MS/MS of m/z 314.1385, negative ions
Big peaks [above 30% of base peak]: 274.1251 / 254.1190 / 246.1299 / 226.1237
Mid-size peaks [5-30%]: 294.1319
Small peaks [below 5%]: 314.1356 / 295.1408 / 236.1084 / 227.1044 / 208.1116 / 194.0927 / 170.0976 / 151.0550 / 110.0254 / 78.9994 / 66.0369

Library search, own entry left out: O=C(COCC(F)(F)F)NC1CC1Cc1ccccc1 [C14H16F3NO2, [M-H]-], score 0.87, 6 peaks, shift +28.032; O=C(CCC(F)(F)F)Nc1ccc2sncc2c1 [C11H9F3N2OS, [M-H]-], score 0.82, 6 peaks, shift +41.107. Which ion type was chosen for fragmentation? [M-H]-. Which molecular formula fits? C16H20F3NO2. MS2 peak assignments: 294.1319 C16H18F2NO2-; 274.1251 C16H17FNO2-; 254.1190 C16H16NO2-; 246.1299 C15H17FNO-; 226.1237 C15H16NO-. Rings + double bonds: 6. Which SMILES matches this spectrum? O=C(COCC(F)(F)F)NCC1CCCC1c1ccccc1. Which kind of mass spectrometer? Bruker timsTOF Pro 2. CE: 20 eV. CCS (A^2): 173.3.
